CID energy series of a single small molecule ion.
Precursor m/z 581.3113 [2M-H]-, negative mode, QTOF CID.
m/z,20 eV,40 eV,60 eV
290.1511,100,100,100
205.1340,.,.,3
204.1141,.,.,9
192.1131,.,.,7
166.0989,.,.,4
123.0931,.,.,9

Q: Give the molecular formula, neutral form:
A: C15H21N3O3
Q: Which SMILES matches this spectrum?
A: Cc1nn(C(C)C)cc1C(=O)N1C2CCC1C(C(=O)O)C2
